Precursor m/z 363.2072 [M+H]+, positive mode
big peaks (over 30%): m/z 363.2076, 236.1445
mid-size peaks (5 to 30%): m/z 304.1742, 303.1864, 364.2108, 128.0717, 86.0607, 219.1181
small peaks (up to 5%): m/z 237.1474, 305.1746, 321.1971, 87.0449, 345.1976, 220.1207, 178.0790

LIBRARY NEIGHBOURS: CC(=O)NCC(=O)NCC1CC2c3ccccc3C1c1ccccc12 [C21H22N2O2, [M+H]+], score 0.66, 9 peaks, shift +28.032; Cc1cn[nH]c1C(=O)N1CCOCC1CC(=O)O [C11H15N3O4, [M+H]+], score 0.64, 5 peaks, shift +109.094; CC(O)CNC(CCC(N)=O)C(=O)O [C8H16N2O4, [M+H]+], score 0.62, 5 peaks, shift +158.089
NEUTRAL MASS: 362.1994
FORMULA: C23H26N2O2
FRAGMENTS: 321.1971 C21H25N2O+, 303.1864 C21H23N2+, 236.1445 C17H18N+, 219.1181 C17H15+, 128.0717 C6H10NO2+, 86.0607 C4H8NO+
SMILES: CC(=O)NCCCC(=O)NCC1CC2c3ccccc3C1c1ccccc12
INSTRUMENT: Bruker timsTOF Pro 2
COLLISION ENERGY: 20 eV
CCS: 191.3
